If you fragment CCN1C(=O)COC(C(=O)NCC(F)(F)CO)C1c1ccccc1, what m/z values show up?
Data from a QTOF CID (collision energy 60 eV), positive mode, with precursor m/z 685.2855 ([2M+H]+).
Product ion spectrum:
strong (>30%): 86.060 [C4H8NO+] 206.118
medium (5-30%): 124.054 148.111 [C10H14N+] 204.101 [C12H14NO2+] 232.098 [C10H15FNO4+]
weak (<5%): 114.057 [C5H8NO2+]
CCS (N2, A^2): 245.5
